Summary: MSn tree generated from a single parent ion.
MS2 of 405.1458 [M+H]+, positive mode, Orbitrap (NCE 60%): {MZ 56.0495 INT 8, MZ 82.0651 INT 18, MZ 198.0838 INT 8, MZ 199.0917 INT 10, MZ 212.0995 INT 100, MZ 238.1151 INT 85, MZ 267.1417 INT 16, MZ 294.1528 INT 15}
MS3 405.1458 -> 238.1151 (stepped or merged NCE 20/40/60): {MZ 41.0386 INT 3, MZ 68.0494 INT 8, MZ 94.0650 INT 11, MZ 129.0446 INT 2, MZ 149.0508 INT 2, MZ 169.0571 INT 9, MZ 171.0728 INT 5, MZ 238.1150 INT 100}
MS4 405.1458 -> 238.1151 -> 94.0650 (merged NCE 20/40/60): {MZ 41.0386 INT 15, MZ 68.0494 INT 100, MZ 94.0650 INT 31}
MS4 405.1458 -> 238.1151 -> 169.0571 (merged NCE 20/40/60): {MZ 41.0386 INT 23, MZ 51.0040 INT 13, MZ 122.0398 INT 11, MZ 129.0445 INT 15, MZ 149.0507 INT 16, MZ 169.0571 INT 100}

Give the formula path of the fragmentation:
C16H18F5N6O+ -(C4H4F3N3O)-> C12H14F2N3+ -(C4H7N)-> C8H7F2N2+
Q: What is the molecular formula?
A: C16H17F5N6O
Q: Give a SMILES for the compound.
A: C(c1nnc(C(F)(F)F)o1)N1CCN(c2cc(C(F)F)nc(C3CC3)n2)CC1
